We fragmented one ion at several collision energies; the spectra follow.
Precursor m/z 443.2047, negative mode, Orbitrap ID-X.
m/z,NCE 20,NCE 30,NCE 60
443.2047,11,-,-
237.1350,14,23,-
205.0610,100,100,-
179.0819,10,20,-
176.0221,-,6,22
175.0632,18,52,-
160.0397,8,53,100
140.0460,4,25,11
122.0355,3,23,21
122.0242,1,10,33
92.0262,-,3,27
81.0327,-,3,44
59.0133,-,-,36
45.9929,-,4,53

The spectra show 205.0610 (C10H9N2O3-) as the strongest signal at low energy, with 160.0397 (C9H6NO2-) taking its place at high energy.
Question: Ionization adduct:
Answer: [M-H]-
Question: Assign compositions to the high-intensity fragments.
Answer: 237.1350 C11H17N4O2-, 205.0610 C10H9N2O3-, 179.0819 C9H11N2O2-, 175.0632 C8H7N4O-, 160.0397 C9H6NO2-, 122.0355 C5H4N3O-, 122.0242 C6H4NO2-, 81.0327 C3H3N3-
Question: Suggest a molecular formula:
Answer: C21H28N6O5
Question: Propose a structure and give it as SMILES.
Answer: CCC(NC(=O)Nc1cnn(CC(=O)N2CC(C)OC(C)C2)c1)c1cccc([N+](=O)[O-])c1
